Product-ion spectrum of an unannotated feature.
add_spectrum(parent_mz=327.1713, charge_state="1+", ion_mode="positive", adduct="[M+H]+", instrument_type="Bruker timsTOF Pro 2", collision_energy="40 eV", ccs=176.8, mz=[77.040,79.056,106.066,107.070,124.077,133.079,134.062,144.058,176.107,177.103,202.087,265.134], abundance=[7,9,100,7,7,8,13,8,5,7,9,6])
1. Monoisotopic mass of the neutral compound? 326.1630
2. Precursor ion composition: C19H23N2O3+
3. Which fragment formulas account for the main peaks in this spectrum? 202.087 C12H12NO2+; 177.103 C10H13N2O+; 144.058 C10H8O+; 134.062 C8H8NO+; 133.079 C8H9N2+; 106.066 C7H8N+; 79.056 C6H7+; 77.040 C6H5+
4. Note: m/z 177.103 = C10H13N2O+
5. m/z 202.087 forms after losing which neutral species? C7H11NO
6. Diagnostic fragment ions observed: 77.040 = phenyl
7. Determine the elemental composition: C19H22N2O3
8. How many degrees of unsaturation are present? 10
9. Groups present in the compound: amide; methoxy; benzene ring; pyridine; morpholine
10. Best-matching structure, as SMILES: COc1cccc(C2CN(C(=O)c3cc(C)c(C)cn3)CCO2)c1
